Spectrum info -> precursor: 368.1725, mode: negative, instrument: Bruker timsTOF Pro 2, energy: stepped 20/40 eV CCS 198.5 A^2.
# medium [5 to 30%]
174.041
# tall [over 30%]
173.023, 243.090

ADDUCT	[M-H]-
FORMULA	C19H23N5O3
FRAGMENTS	243.090 C12H11N4O2-
GROUPS	nitrile; urea; piperazine; furan
SMILES	CC1CCCC1NC(=O)N1CCN(c2oc(-c3ccco3)nc2C#N)CC1
